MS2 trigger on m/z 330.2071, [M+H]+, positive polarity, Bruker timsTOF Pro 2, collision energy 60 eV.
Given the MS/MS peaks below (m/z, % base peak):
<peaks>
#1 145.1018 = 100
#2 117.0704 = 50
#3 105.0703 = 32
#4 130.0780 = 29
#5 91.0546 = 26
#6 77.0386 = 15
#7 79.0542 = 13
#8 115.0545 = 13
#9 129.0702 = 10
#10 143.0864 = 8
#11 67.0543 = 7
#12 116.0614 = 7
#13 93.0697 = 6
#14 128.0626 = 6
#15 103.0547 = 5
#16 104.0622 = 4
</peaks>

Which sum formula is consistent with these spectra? C20H27NO3
Identify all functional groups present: amide; alcohol; benzene ring
Structural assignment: O=C(Cc1ccc2c(c1)CCCC2)NC1CC(O)C12CCOCC2
Compound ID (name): N-[(1R,3R)-3-hydroxy-7-oxaspiro[3.5]nonan-1-yl]-2-(5,6,7,8-tetrahydronaphthalen-2-yl)acetamide
